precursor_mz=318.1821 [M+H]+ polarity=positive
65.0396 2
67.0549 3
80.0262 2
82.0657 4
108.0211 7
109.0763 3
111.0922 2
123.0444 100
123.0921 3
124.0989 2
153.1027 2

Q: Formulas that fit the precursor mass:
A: C10H23N9OS (+0.6 ppm), C17H23N3O3 (+2.8 ppm), C12H24ClN7O (+5.5 ppm), C17H23F4N (-5.8 ppm), C22H23NO (-9.9 ppm); 23 CHNOPSFCl formulas within 10 ppm
Q: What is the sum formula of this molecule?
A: C17H23N3O3
Q: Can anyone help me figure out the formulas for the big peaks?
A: 123.0444 C7H7O2+; 109.0763 C6H9N2+; 67.0549 C5H7+
Q: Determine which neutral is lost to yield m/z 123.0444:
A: C10H17N3O
Q: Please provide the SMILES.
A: CCc1ccc(C(=O)N2CCOCC2c2c(C)nn(C)c2C)o1
Q: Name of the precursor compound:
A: 4-(5-ethylfuran-2-carbonyl)-3-(1,3,5-trimethyl-1H-pyrazol-4-yl)morpholine
Q: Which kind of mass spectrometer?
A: Bruker timsTOF Pro 2
Q: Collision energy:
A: 60 eV
Q: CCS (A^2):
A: 178.9
